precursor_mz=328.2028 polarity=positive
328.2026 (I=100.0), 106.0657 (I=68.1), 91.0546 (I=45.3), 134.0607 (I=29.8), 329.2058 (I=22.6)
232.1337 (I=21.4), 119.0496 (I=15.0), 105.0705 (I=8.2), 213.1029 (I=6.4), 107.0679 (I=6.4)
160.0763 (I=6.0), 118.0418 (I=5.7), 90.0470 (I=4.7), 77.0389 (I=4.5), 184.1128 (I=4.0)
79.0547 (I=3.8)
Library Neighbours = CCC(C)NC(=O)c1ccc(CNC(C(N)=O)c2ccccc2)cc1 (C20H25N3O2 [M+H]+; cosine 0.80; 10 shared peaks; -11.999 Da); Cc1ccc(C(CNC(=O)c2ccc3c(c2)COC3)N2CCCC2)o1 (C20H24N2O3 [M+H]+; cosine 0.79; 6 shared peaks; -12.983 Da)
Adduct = [M+H]+
Neutral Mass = 327.1947
Candidate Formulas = C14H28F3N3S (-0.2 ppm), C16H26FN3O3 (-0.9 ppm), C17H30NO3P (-2.5 ppm), C19H25N3O2 (+2.6 ppm); 28 CHNOPSFCl formulas within 10 ppm
Formula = C19H25N3O2
Fragments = 232.1337 C14H18NO2+; 213.1029 C13H13N2O+; 160.0763 C10H10NO+; 134.0607 C8H8NO+; 119.0496 C8H7O+; 106.0657 C7H8N+; 91.0546 C7H7+; 90.0470 C7H6+
Smiles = Cc1cc(C)n(Cc2ccc(C(=O)NC3COCC3(C)C)cc2)n1
Name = 4-[(3,5-dimethyl-1H-pyrazol-1-yl)methyl]-N-(4,4-dimethyloxolan-3-yl)benzamide
Instrument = Bruker timsTOF Pro 2
Collision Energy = stepped 20/40/60 eV
Ccs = 192.6
